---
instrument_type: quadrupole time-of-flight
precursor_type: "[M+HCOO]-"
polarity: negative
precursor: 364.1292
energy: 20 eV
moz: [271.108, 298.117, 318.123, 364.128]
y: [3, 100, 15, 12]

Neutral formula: C14H17F4N3O. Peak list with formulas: 318.123 C14H16F4N3O-; 298.117 C14H15F3N3O-. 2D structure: O=C(NCCF)NC1CCN(c2ccccc2C(F)(F)F)C1.
